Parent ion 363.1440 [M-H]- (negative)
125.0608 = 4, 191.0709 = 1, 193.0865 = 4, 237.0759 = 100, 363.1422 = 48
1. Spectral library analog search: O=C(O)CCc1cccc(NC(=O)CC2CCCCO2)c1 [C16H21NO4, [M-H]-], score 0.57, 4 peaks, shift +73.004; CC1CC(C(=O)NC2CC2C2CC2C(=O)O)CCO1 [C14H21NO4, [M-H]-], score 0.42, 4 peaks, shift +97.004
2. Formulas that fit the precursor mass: C18H27F3S2 (+1.8 ppm), C19H24O7 (-2.5 ppm), C10H26F2N6O2S2 (-3.8 ppm), C16H24F3N2O2P (-4.0 ppm); 43 CHNOPSFCl formulas within 5 ppm
3. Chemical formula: C19H24O7
4. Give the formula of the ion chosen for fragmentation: C19H23O7-
5. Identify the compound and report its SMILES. COc1cc(O)c2c(c1)CCCC(O)C(O)C(=O)C=CCC(C)OC2=O
6. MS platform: Orbitrap ID-X
7. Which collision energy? NCE 20
